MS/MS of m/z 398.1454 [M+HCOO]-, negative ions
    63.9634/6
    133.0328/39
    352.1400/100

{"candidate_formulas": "C14H23F3N3O2P (-2.3 ppm), C18H24FNO3S (+3.1 ppm), C9H23F3N5O4P (+9.1 ppm); 53 CHNOPSFCl formulas within 10 ppm", "formula": "C18H24FNO3S", "precursor_ion": "C19H25FNO5S-", "fragments": "352.1400 C18H23FNO3S-, 133.0328 C5H9O2S-, 63.9634 O2S-", "neutral_losses": "CH2O2 (formic acid from the adduct) to 352.1400", "smiles": "O=C(CCS(=O)(=O)C1CCCC1)NCC1(c2ccc(F)cc2)CC1", "instrument": "Bruker timsTOF Pro 2", "collision_energy": "20/40/60 eV combined", "ccs": "191.8"}
